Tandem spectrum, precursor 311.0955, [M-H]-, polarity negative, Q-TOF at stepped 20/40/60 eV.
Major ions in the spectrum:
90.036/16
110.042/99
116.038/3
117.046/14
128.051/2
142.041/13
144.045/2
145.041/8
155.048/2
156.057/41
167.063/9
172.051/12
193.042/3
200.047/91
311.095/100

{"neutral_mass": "312.1023", "formula": "C16H13FN4O2", "smiles": "O=C(CNC(=O)c1ccc2[nH]ncc2c1)Nc1cccc(F)c1"}
